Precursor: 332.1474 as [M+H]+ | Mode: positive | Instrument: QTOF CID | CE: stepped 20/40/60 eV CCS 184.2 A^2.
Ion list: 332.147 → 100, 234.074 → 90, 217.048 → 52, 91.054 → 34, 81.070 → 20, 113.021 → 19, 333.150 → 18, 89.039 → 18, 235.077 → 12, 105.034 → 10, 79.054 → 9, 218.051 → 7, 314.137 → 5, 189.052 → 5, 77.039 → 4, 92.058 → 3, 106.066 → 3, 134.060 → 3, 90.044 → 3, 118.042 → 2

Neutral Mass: 331.1395
Diagnostic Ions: 105.034 = benzoyl; 91.054 = benzyl/tropylium; 77.039 = phenyl
Formula: C16H20F3NO3
Rdbe: 6
Groups: amide; alcohol; benzene ring; trifluoromethyl
Smiles: O=C(NC1CCC(O)CC1)c1ccc(COCC(F)(F)F)cc1
Name: N-(4-hydroxycyclohexyl)-4-[(2,2,2-trifluoroethoxy)methyl]benzamide
